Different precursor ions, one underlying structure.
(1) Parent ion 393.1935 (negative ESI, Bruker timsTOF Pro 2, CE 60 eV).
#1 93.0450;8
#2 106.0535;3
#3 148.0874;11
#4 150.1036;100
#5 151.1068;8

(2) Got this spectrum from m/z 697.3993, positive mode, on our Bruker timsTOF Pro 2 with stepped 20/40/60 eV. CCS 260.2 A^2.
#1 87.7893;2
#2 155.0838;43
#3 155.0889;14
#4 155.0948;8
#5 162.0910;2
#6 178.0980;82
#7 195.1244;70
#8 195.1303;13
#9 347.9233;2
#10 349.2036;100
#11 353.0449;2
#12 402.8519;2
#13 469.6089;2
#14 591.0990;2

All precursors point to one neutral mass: 348.1953 from 393.1935 as [M+HCOO]-; 348.1960 from 697.3993 as [2M+H]+.
What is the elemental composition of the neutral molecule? C21H24N4O. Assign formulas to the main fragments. from the [M+HCOO]- precursor, 150.1036 C8H12N3-, 148.0874 C8H10N3-, 106.0535 C6H6N2-, 93.0450 C5H5N2-. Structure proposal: CC(NC(=O)N1CCC(c2c[nH]cn2)CC1)c1cccc2ccccc12.
